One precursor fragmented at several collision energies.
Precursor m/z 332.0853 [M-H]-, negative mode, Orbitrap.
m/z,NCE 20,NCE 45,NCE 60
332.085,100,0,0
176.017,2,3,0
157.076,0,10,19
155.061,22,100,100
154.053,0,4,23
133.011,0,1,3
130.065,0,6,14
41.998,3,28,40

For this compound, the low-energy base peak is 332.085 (C19H14N3OS-) and the high-energy base peak is 155.061 (C10H7N2-).
Formula: C19H15N3OS
Name: N'-[(2-methyl-1H-indol-3-yl)methylene]-1-benzothiophene-3-carbohydrazide
Smiles: Cc1[nH]c2ccccc2c1C=NNC(=O)c1csc2ccccc12
